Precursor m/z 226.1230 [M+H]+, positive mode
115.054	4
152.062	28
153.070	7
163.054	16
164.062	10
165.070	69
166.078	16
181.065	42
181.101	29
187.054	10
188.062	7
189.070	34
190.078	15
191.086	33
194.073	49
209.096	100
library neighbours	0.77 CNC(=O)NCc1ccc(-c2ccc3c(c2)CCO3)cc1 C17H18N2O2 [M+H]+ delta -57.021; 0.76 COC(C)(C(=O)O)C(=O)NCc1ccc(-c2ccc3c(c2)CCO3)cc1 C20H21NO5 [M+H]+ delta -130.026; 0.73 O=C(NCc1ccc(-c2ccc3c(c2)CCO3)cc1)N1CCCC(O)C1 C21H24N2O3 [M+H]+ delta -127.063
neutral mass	225.1154
formula	C15H15NO
smiles	NC1CC1c1ccc(-c2cccc(O)c2)cc1
name	OG-L002
instrument	Orbitrap ID-X, MSn scans merged into one pseudo-MS2
collision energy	stepped or merged NCE 15/20/40/60
